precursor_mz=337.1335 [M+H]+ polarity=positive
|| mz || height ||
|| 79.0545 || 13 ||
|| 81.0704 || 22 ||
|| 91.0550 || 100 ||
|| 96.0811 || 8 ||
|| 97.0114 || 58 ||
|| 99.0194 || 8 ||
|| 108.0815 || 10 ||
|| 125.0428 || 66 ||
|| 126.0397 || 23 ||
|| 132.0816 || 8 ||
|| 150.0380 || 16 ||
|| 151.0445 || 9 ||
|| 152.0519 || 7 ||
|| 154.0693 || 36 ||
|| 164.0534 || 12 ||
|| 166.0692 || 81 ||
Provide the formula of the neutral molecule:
C15H20N4O3S
Annotate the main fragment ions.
166.0692 C9H12NS+, 154.0693 C8H12NS+, 150.0380 C8H8NS+, 126.0397 C6H8NS+, 125.0428 C7H9S+, 97.0114 C5H5S+, 81.0704 C6H9+, 79.0545 C6H7+
Annotation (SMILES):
Cc1nc2c(s1)CCCC2CN(C)C(=O)CC1NC(=O)NC1=O
Instrument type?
Bruker timsTOF Pro 2
CE:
60 eV
Collision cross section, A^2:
170.1
